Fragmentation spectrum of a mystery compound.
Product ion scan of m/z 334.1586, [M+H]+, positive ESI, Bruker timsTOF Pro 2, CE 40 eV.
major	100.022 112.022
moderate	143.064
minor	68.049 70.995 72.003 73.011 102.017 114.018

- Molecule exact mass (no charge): 333.1511
- Label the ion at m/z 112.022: C5H6NS+
- The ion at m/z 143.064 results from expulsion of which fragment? C11H13NO2
- Which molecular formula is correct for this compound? C17H23N3O2S
- Can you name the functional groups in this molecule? urea, benzene ring, thiazole
- What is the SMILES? Cc1csc(CN(C)C(=O)NCC(C)Oc2ccccc2C)n1
